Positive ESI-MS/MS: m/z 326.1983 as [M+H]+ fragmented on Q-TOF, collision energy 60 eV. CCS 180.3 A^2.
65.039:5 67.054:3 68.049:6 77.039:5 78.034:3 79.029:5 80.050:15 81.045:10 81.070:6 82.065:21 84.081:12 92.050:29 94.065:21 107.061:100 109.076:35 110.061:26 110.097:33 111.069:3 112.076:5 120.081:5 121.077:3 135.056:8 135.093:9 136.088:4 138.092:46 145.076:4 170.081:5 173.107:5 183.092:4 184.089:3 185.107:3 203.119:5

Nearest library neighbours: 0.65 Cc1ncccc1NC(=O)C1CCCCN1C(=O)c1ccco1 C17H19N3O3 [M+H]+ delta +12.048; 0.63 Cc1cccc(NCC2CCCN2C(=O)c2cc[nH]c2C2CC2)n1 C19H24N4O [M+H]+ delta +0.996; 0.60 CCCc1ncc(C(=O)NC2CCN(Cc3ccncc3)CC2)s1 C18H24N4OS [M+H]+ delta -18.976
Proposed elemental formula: C18H23N5O
Which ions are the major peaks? 138.092 C8H12NO+; 109.076 C6H9N2+; 107.061 C6H7N2+
Are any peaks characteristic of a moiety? 84.081 = tetrahydropyridinium (piperidine type)
SMILES: Cc1ccc(NC(=O)C2CCN(C(C)c3ncccn3)CC2)nc1
